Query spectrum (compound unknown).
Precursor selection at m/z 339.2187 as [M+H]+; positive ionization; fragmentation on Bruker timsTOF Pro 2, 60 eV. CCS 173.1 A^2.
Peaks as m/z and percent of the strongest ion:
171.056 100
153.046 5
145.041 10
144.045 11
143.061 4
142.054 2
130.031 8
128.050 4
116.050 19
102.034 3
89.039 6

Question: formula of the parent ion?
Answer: C20H27N4O+
Question: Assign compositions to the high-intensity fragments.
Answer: 171.056 C10H7N2O+; 153.046 C10H5N2+; 144.045 C9H6NO+; 143.061 C9H7N2+; 130.031 C8H4NO+; 128.050 C9H6N+; 116.050 C8H6N+; 89.039 C7H5+
Question: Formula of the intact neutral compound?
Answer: C20H26N4O
Question: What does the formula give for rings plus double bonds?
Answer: 10
Question: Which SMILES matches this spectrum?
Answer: C1CCN(C2CCCN(C(=O)c3ccccc3-n3cccn3)C2)CC1
